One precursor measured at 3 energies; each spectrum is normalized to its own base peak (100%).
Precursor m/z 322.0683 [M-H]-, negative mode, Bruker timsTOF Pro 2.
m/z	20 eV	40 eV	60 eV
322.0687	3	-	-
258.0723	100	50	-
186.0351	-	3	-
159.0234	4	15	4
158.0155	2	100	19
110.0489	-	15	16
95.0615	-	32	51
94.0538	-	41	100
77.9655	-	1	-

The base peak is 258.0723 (C10H13FN3O2S-) when the collision energy is low and 94.0538 (C5H6N2-) when it is high.
{"formula": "C11H15F2N3O4S", "smiles": "Cc1n[nH]c(C)c1S(=O)(=O)N1CCC(C(=O)O)C(F)(F)C1", "name": "1-[(3,5-dimethyl-1H-pyrazol-4-yl)sulfonyl]-3,3-difluoropiperidine-4-carboxylic acid"}
